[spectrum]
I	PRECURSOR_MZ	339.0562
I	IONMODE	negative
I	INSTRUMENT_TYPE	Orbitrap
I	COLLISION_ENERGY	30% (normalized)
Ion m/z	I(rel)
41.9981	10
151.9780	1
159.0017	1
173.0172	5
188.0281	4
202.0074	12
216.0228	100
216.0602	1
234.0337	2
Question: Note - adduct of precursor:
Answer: [M-H]-
Question: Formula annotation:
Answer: C16H12N4O3S
Question: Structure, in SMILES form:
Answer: O=C(Cn1cnc2c(sc3ncccc32)c1=O)NCc1ccco1
